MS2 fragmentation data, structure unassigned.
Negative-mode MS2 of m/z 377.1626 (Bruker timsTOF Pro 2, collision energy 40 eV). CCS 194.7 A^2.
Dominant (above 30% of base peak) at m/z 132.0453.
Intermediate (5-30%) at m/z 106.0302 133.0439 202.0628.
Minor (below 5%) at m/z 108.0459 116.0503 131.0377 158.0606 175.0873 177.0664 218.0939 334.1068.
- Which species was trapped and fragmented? [M-H]-
- MolecularFormula: C21H22N4O3
- Suggested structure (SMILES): Cc1cc(C(=O)NCCN2C(=O)Cc3ccccc32)c2c(C(C)C)noc2n1
